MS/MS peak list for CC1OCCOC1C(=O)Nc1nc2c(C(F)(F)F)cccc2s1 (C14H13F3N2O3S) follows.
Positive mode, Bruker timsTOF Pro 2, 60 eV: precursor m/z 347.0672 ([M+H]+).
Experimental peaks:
101.0603 / 15% <C5H9O2+>; 128.0312 / 6%; 144.9922 / 9%; 151.9968 / 7%; 153.0263 / 4%; 165.0045 / 8% <C8H4FNS+>; 172.0032 / 56%; 185.0106 / 3% <C8H5F2NS+>; 196.9986 / 3%; 199.0139 / 100%; 212.0221 / 14%; 224.9932 / 18% <C9H3F2N2OS+>
